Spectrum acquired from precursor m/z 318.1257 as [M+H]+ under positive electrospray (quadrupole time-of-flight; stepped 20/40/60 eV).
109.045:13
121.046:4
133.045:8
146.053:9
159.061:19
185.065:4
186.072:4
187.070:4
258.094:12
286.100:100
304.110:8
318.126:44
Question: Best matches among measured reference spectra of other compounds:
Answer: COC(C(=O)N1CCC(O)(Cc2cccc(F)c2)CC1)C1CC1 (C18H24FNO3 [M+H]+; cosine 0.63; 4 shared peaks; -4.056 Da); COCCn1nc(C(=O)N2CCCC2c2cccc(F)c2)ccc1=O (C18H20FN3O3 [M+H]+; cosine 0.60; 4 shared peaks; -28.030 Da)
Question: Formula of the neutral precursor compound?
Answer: C16H16FN3O3
Question: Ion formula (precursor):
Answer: C16H17FN3O3+
Question: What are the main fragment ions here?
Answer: 286.100 C15H13FN3O2+, 146.053 C10H7F+, 109.045 C7H6F+
Question: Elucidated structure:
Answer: COC(=O)c1ccc(N2CCOC(c3ccc(F)cc3)C2)nn1
